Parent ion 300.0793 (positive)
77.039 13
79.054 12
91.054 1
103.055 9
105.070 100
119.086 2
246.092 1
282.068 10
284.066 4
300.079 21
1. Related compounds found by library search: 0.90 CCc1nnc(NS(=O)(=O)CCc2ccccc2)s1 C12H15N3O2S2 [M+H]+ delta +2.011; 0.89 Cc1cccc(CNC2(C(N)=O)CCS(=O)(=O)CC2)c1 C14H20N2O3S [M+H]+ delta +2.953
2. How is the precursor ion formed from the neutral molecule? [M+H-NH3]+
3. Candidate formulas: C12H14F2N4O4 (+0.8 ppm), C17H17ClN2O2 (+2.3 ppm), C9H21ClN4O4S (+4.3 ppm), C10H22ClN2O5P (+9.8 ppm); 60 CHNOPSFCl formulas within 10 ppm
4. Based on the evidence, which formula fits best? C17H17ClN2O2
5. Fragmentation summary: 105.070 C8H9+, 79.054 C6H7+, 77.039 C6H5+
6. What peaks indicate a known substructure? 77.039 = phenyl
7. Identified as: 5-chloro-2-[3-(4-methylphenyl)propanamido]benzamide
8. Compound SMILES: c1cc(CCC(=O)Nc2ccc(Cl)cc2C(N)=O)ccc1C
9. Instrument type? Bruker timsTOF Pro 2
10. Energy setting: stepped 20/40/60 eV
11. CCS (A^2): 164.7
